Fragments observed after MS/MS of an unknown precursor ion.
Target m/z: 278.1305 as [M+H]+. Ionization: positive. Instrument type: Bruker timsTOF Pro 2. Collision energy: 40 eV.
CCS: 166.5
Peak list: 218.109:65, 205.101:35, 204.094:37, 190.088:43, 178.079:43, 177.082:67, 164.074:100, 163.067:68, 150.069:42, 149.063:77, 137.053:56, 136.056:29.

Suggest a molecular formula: C14H16FN3O2. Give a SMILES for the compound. COC(=O)CNc1ccc(-n2nc(C)cc2C)c(F)c1.
